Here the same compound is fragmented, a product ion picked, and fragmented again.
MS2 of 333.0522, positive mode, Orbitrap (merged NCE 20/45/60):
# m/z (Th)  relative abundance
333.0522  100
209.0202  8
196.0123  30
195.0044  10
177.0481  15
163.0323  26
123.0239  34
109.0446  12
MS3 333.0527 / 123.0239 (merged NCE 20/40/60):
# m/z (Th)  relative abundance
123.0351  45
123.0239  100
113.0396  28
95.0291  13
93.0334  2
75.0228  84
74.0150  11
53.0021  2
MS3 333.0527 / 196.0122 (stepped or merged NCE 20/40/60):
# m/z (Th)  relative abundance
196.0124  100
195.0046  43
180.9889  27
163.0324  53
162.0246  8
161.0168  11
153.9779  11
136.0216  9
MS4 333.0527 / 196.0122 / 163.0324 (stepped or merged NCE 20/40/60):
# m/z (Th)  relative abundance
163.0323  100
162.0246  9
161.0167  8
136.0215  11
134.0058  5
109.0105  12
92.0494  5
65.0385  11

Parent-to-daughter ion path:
C16H14FN2OS2+, minus C9H10N2S2 gives C7H4FO+
C16H14FN2OS2+, minus C8H6FO gives C8H8N2S2+, minus HS gives C8H7N2S+
Adduct:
[M+H]+
Deduce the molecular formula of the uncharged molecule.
C16H13FN2OS2
SMILES:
Fc1ccccc1C(=O)CSc1ncnc2sc(C)c(C)c12
